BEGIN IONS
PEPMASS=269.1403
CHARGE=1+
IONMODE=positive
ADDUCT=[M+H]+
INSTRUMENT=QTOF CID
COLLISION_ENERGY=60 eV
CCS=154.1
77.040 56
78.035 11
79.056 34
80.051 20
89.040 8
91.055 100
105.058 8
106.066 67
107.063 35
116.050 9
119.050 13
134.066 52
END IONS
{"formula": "C15H16N4O", "groups": "amide; tertiary amine; benzene ring; pyrimidine", "smiles": "NC(=O)c1cccc(CN2CCc3cncnc3C2)c1"}
